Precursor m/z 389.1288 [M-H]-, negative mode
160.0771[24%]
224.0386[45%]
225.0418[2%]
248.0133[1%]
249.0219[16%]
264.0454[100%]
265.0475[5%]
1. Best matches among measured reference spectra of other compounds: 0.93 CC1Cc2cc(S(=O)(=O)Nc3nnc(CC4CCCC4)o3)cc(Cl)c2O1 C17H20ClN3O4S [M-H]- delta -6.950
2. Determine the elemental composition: C18H22N4O4S
3. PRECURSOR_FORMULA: C18H21N4O4S-
4. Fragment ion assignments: 264.0454 C11H10N3O3S-; 224.0386 C10H10NO3S-; 160.0771 C10H10NO-
5. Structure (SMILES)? CC1(C)C(=O)Nc2ccc(S(=O)(=O)Nc3nnc(CC4CCCC4)o3)cc21
6. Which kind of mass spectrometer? Bruker timsTOF Pro 2
7. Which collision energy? 40 eV
8. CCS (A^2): 197.9
